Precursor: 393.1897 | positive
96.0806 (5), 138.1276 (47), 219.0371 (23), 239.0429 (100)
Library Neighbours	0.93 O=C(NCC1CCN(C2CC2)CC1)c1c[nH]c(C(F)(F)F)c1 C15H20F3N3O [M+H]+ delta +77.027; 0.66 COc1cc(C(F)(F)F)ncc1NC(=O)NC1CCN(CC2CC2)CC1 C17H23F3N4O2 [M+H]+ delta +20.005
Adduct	[M+H]+
Candidate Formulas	C14H31ClF2N4O2S (0.0 ppm), C20H23F3N4O (+0.1 ppm), C23H22F2N4 (+3.0 ppm), C17H25ClN8O (-4.0 ppm); 48 CHNOPSFCl formulas within 5 ppm
Formula	C20H23F3N4O
Smiles	O=C(NCC1CCN(C2CC2)CC1)c1cnn(-c2ccccc2)c1C(F)(F)F
Name	N-[(1-cyclopropylpiperidin-4-yl)methyl]-1-phenyl-5-(trifluoromethyl)-1H-pyrazole-4-carboxamide
Instrument	Orbitrap ID-X
Collision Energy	NCE 60
